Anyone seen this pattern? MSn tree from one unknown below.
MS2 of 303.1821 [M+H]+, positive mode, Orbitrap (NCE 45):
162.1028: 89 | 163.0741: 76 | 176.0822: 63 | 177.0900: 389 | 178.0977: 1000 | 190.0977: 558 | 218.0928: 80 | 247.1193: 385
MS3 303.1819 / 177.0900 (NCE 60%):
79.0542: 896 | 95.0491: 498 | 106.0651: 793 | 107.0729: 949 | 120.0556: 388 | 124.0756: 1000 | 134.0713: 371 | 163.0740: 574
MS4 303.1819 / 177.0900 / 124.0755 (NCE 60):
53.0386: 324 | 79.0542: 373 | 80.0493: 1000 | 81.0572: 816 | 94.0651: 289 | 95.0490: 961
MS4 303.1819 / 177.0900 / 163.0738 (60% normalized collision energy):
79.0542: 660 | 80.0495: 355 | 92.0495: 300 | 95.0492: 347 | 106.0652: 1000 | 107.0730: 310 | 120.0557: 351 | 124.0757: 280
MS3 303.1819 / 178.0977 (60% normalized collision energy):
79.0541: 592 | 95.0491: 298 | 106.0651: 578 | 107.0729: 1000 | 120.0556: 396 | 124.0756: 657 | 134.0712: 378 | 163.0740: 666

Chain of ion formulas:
C16H23N4O2+, minus C7H11NO gives C9H12N3O+
Elemental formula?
C16H22N4O2
Structure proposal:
Cc1cc(C)c2c(OCC(=O)N3CCC3(C)C)nn(C)c2n1
